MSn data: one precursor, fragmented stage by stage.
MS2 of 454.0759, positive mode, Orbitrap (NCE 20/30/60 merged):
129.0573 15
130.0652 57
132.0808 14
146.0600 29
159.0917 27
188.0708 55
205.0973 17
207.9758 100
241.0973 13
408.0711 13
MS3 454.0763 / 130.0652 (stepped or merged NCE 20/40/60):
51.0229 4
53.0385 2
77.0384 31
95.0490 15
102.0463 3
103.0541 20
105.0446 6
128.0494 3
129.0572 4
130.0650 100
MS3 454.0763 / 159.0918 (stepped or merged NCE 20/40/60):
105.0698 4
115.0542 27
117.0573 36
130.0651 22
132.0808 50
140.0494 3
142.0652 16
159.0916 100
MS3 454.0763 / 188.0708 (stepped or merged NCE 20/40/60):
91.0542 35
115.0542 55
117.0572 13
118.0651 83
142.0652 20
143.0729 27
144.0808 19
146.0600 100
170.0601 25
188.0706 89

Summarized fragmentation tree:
C22H21BrN3O3+, minus C13H13BrN2O3 gives C9H8N+
C22H21BrN3O3+, minus C12H10BrNO3 gives C10H11N2+
C22H21BrN3O3+, minus C11H11BrN2O gives C11H10NO2+
1. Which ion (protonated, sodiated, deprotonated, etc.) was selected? [M+H]+
2. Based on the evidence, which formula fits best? C22H20BrN3O3
3. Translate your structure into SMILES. Brc1ccc2ccn(CCC(=O)NC(Cc3c[nH]c4ccccc34)C(=O)O)c2c1
